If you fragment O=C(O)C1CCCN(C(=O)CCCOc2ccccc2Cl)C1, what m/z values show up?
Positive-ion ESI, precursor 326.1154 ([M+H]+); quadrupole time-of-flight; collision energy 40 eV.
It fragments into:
1) 84.0820 , 298
2) 112.0767 , 210
3) 128.0713 , 214
4) 130.0871 , 136
5) 198.1130 , 1000
